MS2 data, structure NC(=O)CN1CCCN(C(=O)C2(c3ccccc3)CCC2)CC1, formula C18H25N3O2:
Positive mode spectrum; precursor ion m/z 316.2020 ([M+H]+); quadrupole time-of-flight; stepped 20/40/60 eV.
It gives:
mz: 91.055 RelativeIntensity: 40
mz: 103.055 RelativeIntensity: 42
mz: 116.062 RelativeIntensity: 7
mz: 131.086 RelativeIntensity: 100
mz: 158.129 RelativeIntensity: 10
mz: 216.139 RelativeIntensity: 12
mz: 271.181 RelativeIntensity: 13
mz: 316.203 RelativeIntensity: 84
Ion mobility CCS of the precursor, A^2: 172.5
